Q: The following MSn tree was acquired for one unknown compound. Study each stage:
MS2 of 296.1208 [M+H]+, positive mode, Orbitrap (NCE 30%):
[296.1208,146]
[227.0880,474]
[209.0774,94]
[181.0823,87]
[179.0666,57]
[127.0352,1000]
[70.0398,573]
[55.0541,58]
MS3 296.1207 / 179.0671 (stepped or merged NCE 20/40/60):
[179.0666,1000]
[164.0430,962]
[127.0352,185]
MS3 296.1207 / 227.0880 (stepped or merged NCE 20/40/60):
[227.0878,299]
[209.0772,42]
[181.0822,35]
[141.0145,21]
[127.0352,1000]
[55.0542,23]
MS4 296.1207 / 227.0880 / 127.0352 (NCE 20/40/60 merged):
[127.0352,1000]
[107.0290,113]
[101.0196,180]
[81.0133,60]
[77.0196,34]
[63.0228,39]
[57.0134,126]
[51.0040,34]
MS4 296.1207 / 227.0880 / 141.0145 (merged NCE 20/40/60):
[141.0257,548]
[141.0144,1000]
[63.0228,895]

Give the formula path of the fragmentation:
C14H16F2N3O2+, minus C3H7N3O2 gives C11H9F2+
C14H16F2N3O2+, minus C2H3N3 gives C12H13F2O2+, minus C5H8O2 gives C7H5F2+
C14H16F2N3O2+, minus C2H3N3 gives C12H13F2O2+, minus C5H10O gives C7H3F2O+
1. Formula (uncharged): C14H15F2N3O2
2. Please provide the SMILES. c1ncn(CC2(c3ccc(F)cc3F)CC(CO)CO2)n1
